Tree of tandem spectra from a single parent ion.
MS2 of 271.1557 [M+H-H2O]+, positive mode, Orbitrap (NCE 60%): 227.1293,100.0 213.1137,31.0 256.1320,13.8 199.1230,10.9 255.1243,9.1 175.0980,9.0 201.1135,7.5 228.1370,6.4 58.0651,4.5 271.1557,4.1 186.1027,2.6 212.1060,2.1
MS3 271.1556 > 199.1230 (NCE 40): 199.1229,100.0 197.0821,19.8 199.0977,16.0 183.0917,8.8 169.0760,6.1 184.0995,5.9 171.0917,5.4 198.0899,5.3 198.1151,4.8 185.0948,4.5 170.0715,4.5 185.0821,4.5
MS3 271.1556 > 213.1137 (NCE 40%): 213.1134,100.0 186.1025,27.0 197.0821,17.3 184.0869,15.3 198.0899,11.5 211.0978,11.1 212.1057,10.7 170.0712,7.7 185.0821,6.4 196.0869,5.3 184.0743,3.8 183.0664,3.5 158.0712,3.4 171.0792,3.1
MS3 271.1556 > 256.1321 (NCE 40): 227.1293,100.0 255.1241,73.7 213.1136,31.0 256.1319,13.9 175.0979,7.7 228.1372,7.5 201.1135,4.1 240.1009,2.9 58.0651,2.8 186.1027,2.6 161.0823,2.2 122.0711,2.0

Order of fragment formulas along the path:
C15H19N4O+ -(C3H6O)-> C12H13N4+
C15H19N4O+ -(CH3)-> C14H16N4O+
Question: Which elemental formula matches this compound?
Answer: C15H20N4O2
Question: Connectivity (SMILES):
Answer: CNCCN(C)C(=O)c1cn[nH]c1-c1ccc(OC)cc1
